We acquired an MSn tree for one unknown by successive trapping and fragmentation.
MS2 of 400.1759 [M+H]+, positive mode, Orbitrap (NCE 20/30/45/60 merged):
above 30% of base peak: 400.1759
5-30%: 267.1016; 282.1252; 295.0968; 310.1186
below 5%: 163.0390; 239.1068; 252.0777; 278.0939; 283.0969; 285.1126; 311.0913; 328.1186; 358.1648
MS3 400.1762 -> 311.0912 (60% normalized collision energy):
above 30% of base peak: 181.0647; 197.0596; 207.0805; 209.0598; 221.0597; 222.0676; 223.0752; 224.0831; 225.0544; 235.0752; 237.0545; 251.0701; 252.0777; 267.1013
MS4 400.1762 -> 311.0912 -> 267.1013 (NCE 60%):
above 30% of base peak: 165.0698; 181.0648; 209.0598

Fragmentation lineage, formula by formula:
C22H26NO6+ -(C4H11NO)-> C18H15O5+ -(CO2)-> C17H15O3+
Question: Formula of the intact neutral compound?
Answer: C22H25NO6
Question: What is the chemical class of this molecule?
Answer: Hydrocarbon derivatives > Tropones
Question: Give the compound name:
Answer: colchicine
Question: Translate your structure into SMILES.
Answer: COc1cc2c(c(OC)c1OC)-c1ccc(OC)c(=O)cc1C(NC(C)=O)CC2
